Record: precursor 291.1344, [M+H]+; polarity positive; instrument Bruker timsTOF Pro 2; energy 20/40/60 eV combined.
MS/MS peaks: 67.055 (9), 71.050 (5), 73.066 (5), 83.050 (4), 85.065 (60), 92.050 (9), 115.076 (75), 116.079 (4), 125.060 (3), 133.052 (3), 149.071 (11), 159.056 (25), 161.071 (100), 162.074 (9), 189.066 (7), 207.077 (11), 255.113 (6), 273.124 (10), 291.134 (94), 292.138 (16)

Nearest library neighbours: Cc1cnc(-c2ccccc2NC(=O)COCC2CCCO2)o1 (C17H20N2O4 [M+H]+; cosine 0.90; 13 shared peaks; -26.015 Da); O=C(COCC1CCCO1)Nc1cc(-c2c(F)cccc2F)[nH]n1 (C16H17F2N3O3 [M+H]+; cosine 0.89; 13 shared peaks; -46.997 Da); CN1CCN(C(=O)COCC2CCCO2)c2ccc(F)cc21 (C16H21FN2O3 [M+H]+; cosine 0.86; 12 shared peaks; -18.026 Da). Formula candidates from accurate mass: C15H24ClFS (0.0 ppm), C7H20ClFN6O3 (+0.6 ppm), C15H18N2O4 (+1.6 ppm), C12H19FN2O5 (-2.3 ppm), C10H19ClN6O2 (+4.6 ppm); 27 CHNOPSFCl formulas within 10 ppm. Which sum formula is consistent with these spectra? C15H18N2O4. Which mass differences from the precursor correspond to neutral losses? H2O (water) to 273.124. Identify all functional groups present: amide, benzene ring. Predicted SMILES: Cc1nc2c(NC(=O)COCC3CCCO3)cccc2o1.
